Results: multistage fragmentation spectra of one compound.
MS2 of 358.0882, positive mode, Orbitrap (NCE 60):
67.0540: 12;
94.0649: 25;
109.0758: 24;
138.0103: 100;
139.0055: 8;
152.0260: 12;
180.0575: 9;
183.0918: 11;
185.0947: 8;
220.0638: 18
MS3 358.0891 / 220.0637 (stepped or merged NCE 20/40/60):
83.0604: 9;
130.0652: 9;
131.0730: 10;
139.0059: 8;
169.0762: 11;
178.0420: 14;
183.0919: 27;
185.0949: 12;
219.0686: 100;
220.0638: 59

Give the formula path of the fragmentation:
C17H17ClN5S+, minus C6H6N2S gives C11H11ClN3+
Question: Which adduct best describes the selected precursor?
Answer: [M+H]+
Question: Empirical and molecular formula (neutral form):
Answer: C17H16ClN5S
Question: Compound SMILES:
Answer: CC(C)c1c(NCc2nc(C#N)cs2)cnn1-c1ccccc1Cl
